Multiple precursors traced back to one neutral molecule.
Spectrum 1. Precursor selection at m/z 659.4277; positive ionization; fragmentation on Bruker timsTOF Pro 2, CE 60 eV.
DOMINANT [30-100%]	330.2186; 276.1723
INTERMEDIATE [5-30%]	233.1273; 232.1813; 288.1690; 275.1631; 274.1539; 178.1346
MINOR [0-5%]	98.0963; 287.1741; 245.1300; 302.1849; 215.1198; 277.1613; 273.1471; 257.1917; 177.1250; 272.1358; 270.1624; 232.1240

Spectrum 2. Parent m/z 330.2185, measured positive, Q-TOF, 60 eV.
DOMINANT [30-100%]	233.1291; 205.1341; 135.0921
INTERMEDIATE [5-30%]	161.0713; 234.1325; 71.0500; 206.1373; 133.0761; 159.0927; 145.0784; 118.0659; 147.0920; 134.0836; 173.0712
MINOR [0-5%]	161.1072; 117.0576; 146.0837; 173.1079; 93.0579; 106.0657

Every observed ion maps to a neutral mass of 329.2102 from 659.4277 as [2M+H]+; 329.2112 from 330.2185 as [M+H]+.
Formula: C19H27N3O2
Which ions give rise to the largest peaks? from the [M+H]+ precursor, 233.1291 C13H17N2O2+; 205.1341 C12H17N2O+; 161.0713 C9H9N2O+; 135.0921 C8H11N2+; 71.0500 C4H7O+
SMILES: O=C(Nc1cccc(N2CCN(CC3CC3)CC2)c1)C1CCCO1
Name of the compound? N-{3-[4-(cyclopropylmethyl)piperazin-1-yl]phenyl}oxolane-2-carboxamide
